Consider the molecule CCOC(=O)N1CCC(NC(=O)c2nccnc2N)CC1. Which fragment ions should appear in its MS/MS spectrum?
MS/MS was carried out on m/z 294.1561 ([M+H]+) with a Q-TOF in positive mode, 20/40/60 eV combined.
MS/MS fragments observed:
	{84.081, 100} = C5H10N+
	{94.040, 37} = C4H4N3+
	{112.112, 16} = C7H14N+
	{121.051, 16} = C5H5N4+
	{122.035, 18} = C5H4N3O+
	{128.071, 70} = C6H10NO2+
	{139.062, 13} = C5H7N4O+
	{151.062, 7} = C6H7N4O+
	{156.103, 51} = C8H14NO2+
	{204.125, 24} = C10H14N5+
	{248.115, 69} = C11H14N5O2+
	{294.157, 13} = C13H20N5O3+
CCS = 161.3
